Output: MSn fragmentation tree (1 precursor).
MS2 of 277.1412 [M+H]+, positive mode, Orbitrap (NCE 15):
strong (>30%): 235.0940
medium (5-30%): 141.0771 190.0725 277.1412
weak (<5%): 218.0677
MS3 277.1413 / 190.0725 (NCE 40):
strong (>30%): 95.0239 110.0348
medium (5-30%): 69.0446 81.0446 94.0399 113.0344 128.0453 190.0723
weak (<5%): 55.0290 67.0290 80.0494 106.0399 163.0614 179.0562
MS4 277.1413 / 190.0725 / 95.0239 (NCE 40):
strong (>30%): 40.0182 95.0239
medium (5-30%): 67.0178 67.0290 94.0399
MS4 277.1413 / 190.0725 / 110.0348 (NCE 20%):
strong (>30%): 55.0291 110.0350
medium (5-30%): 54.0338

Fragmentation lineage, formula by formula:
C12H17N6O2+, minus C4H9NO gives C8H8N5O+, minus C4H5N3 gives C4H3N2O+
C12H17N6O2+, minus C4H9NO gives C8H8N5O+, minus C4H4N2 gives C4H4N3O+
{"formula": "C12H16N6O2", "smiles": "c1nn(CC(N)=O)cc1NC(=O)c1ccnn1C(C)C"}
